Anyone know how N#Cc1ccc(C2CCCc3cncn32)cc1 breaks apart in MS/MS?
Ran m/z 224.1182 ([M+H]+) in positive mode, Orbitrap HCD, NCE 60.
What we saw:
strong (>30%): 82.0524 81.0446
medium (5-30%): 116.0494 54.0337
weak (<5%): 95.0602 108.0681 55.0416
